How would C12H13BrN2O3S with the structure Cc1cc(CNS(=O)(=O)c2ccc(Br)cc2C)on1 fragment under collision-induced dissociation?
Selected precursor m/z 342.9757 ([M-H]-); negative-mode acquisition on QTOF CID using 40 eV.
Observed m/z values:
247.938	999
78.918	887
168.965	562
232.927	515
184.961	102
283.937	69
183.978	29
248.957	27
